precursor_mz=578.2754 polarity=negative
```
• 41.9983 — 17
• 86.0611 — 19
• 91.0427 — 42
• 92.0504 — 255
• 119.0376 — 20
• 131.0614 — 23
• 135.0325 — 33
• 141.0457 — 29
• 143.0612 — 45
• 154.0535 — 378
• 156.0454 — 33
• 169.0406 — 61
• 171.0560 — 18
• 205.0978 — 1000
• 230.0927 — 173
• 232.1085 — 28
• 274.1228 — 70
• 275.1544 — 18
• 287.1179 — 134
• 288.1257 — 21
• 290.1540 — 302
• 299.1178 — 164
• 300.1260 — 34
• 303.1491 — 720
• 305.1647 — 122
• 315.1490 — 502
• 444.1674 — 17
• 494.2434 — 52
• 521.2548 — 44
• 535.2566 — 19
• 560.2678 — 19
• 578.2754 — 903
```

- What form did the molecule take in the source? [M-H]-
- What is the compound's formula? C34H37N5O4
- What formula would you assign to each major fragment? 521.2548 C32H33N4O3-; 300.1260 C18H14N5-; 230.0927 C12H12N3O2-; 205.0978 C11H13N2O2-; 154.0535 C10H6N2-; 143.0612 C9H7N2-; 92.0504 C6H6N-; 91.0427 C6H5N-
- DBE: 19
- Structural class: Benzene and substituted derivatives / Anilides
- What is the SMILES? Cc1c(NC(=O)c2ccc(C(C)(C)C)cc2)cccc1-c1cn(C)c(=O)c(Nc2ccc(C(=O)N3CCOCC3)cc2)n1
- Which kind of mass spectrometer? Orbitrap ID-X, MSn scans merged into one pseudo-MS2
- Which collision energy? stepped or merged NCE 20/40/45/60
